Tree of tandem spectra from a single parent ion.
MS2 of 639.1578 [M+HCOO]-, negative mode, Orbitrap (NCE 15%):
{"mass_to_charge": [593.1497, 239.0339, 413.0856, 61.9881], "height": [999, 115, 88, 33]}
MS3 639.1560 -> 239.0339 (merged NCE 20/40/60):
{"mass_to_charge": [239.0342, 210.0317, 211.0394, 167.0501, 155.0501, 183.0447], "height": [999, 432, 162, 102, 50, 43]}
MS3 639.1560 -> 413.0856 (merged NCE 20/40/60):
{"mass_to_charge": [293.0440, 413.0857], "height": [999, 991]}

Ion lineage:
C28H31O17- -(C14H24O13)-> C14H7O4-
C28H31O17- -(C7H14O8)-> C21H17O9-
Question: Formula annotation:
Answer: C27H30O15
Question: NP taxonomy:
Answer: Shikimates and Phenylpropanoids; Flavonoids
Question: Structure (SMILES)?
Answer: c1(C2OC(CO)C(O)C(O)C2O)c(O)c(C2OC(CO)C(O)C(O)C2O)c(O)c2c(=O)cc(-c3ccc(O)cc3)oc12
Question: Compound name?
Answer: Vicenin 2
